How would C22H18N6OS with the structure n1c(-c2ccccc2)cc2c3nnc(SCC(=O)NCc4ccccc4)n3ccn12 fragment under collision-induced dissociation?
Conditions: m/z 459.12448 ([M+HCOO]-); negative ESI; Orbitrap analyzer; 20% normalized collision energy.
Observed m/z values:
Mz 41.99799 Int 6.7 CNO-;
Mz 44.99759 Int 3.9;
Mz 135.02676 Int 3.3;
Mz 178.03212 Int 100.0;
Mz 266.04898 Int 4.0;
Mz 339.13486 Int 16.4;
Mz 413.11752 Int 14.5 C22H17N6OS-
